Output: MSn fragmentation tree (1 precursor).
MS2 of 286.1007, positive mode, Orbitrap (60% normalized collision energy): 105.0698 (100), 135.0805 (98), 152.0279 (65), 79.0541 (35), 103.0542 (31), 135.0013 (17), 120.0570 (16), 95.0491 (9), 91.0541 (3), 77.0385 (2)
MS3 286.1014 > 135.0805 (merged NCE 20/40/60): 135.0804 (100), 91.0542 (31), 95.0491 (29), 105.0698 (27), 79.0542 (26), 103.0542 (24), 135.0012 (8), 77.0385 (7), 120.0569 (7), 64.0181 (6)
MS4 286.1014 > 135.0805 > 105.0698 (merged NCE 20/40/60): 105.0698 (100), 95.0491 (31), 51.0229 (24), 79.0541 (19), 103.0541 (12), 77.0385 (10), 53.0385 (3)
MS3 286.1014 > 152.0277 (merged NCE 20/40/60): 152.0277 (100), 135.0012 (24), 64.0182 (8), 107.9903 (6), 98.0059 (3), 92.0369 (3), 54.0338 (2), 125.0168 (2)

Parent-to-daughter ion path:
C15H16N3OS+ -(C6H5N3S)-> C9H11O+ -(CH2O)-> C8H9+
C15H16N3OS+ -(C9H10O)-> C6H6N3S+
ADDUCT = [M+H]+
FORMULA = C15H15N3OS
SMILES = O(C)c1ccc(C(C)Nc2ncnc3sccc23)cc1
